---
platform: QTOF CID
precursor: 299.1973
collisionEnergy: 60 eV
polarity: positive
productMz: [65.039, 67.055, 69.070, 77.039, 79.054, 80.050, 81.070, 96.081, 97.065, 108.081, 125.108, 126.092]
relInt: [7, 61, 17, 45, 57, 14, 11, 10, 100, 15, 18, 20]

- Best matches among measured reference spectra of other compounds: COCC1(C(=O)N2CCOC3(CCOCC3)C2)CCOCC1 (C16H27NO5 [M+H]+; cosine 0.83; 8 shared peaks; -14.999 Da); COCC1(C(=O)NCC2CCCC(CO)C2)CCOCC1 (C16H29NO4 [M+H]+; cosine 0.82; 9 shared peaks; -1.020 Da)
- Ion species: [M+H]+
- Formula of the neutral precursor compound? C15H26N2O4
- Name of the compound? 2-{1-[4-(methoxymethyl)oxane-4-carbonyl]piperidin-3-yl}acetamide
- Structure, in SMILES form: COCC1(C(=O)N2CCCC(CC(N)=O)C2)CCOCC1
